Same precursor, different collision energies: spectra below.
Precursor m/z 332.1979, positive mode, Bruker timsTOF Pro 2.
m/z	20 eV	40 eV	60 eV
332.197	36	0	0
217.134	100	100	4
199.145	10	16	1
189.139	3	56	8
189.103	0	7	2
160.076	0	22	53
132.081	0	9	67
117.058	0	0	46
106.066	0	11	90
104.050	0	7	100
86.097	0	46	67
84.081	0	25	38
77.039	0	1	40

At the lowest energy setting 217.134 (C13H17N2O+) is the base peak; at the highest, 104.050 (C7H6N+) is.
Adduct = [M+H]+
Fragments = 217.134 C13H17N2O+; 199.145 C10H19N2O2+; 189.139 C12H17N2+; 160.076 C10H10NO+; 132.081 C9H10N+; 117.058 C8H7N+; 106.066 C7H8N+; 104.050 C7H6N+
Formula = C18H25N3O3
Smiles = N1(C(=O)CN(CC)C2CCN(c3ccccc3)C2=O)CCOCC1
